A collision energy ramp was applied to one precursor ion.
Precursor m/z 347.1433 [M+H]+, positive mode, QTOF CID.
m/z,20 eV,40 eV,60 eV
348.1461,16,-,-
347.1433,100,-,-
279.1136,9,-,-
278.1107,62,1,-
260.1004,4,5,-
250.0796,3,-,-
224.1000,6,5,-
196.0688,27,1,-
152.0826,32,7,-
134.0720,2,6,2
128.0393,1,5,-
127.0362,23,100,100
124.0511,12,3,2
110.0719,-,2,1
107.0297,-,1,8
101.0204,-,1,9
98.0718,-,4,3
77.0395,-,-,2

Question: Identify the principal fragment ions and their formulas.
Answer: 278.1107 C14H14F2N3O+; 152.0826 C7H10N3O+; 124.0511 C5H6N3O+
Question: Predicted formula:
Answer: C16H16F2N6O
Question: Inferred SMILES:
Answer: Cc1cnn(Cc2cc(F)ccc2F)c1NC(=O)CCn1cncn1
